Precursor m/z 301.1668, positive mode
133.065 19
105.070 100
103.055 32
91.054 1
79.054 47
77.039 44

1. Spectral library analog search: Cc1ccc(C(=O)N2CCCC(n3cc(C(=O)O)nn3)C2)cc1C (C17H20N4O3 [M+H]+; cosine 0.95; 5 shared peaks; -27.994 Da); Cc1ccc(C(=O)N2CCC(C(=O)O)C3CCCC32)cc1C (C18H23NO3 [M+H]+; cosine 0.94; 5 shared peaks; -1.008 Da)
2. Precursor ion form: [M+H]+
3. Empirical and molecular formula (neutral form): C16H20N4O2
4. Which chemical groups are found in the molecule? amide; benzene ring; piperidine
5. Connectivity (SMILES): Cc1ccc(C(=O)N2CCC(c3nnc(N)o3)CC2)c(C)c1
6. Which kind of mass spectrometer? Bruker timsTOF Pro 2
7. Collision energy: 60 eV
8. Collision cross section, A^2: 172.8
